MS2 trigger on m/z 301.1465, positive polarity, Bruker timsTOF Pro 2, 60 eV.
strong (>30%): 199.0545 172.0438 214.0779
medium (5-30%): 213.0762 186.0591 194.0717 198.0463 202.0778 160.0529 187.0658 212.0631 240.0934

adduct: [M+H]+
fragments: 214.0779 C12H9FN3+; 186.0591 C11H7FN2+; 172.0438 C10H5FN2+
formula: C16H17FN4O
rdbe: 10
smiles: NC(=O)C(C)(C)CNc1c(C#N)cnc2c(C)cc(F)cc12
